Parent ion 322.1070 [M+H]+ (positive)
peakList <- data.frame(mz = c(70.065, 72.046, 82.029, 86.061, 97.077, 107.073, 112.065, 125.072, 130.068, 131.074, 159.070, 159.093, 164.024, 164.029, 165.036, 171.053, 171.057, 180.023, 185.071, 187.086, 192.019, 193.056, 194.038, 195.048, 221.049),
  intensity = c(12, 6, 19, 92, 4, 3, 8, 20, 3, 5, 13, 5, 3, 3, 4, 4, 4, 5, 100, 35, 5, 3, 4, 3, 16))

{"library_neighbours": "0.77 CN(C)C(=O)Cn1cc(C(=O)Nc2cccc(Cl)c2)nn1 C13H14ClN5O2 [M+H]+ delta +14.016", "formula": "C14H16ClN5O2", "smiles": "O=C(Cn1cc(C(=O)Nc2ccc(C)c(Cl)c2)nn1)N(C)C", "instrument": "Bruker timsTOF Pro 2", "collision_energy": "40 eV", "ccs": "172.3"}
